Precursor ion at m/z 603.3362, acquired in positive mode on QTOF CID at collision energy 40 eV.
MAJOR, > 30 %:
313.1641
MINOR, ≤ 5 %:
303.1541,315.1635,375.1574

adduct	[2M+Na]+
neutral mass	290.1743
formula	C15H22N4O2
fragments	313.1641 C15H22N4NaO2+
